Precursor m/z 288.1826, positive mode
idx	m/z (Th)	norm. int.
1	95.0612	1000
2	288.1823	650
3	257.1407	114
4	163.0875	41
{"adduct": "[M+H]+", "formula": "C15H21N5O", "fragments": "257.1407 C14H17N4O+; 163.0875 C9H11N2O+; 95.0612 C5H7N2+", "neutral_losses": "CH5N (methylamine) to 257.1407", "smiles": "CN(Cc1nccn1C)C(=O)c1ccn(C2CCCC2)n1", "name": "1-cyclopentyl-N-methyl-N-[(1-methyl-1H-imidazol-2-yl)methyl]-1H-pyrazole-3-carboxamide", "instrument": "Bruker timsTOF Pro 2", "collision_energy": "20 eV", "ccs": "172.8"}
